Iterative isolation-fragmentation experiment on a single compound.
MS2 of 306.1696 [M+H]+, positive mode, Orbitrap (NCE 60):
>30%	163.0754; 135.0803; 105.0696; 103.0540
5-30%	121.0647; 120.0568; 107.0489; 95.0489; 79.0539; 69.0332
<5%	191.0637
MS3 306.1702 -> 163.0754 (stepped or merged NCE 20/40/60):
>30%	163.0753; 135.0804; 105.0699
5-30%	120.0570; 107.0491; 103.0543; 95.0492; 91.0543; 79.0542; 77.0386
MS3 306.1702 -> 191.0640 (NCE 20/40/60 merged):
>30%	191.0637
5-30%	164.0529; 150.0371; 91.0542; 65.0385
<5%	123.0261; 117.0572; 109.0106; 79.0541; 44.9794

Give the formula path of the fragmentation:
C17H24NO4+ -(C7H13NO2)-> C10H11O2+
Formula	C17H23NO4
Name	(2RS,3SR)-2-ethyl-N-[(4S)-6-methoxy-3,4-dihydro-2H-1-benzopyran-4-yl]oxolane-3-carboxamide
Smiles	CCC1OCCC1C(=O)NC1CCOc2ccc(OC)cc21
